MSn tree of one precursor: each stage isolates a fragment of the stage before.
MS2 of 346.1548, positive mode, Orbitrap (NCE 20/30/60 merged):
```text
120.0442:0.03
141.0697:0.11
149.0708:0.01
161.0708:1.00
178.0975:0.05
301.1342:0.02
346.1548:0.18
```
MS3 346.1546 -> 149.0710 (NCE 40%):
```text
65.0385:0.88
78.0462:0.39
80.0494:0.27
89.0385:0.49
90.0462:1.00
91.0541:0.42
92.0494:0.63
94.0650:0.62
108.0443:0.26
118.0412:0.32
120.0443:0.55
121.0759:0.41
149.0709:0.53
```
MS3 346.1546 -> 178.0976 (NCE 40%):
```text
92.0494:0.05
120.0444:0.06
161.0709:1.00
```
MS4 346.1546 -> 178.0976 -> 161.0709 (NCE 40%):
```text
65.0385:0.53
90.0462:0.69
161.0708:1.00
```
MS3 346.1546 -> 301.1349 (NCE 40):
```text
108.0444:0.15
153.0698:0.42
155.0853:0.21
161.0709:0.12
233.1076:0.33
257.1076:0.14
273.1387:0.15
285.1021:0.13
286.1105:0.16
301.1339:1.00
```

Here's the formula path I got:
C21H20N3O2+ -(C13H11NO)-> C8H9N2O+
C21H20N3O2+ -(C12H8O)-> C9H12N3O+ -(H3N)-> C9H9N2O+
C21H20N3O2+ -(CH3NO)-> C20H17N2O+
1. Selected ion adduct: [M+H]+
2. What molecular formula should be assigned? C21H19N3O2
3. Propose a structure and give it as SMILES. Cn1nc(CNC(=O)Cc2cccc3ccccc23)cc1-c1ccco1
